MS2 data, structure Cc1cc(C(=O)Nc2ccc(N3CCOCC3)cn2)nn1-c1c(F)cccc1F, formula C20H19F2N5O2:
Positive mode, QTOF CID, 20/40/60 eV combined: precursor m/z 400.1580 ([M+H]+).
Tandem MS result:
140.032 39
152.031 74
154.047 94
163.087 97
178.035 42
221.053 814 C11H7F2N2O+
382.149 159 C20H18F2N5O+
400.160 999 C20H20F2N5O2+
CCS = 200.6
